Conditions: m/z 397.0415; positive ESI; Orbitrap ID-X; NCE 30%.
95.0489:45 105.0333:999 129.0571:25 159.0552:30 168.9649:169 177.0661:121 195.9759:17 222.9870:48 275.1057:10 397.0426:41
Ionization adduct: [M+H]+
What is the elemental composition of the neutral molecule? C17H13BrN6O
Major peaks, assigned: 168.9649 C7H6Br+
Present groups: benzene ring; aryl bromide
Canonical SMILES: C(c1noc(-c2ccccc2)n1)n1nnc(Cc2ccccc2Br)n1
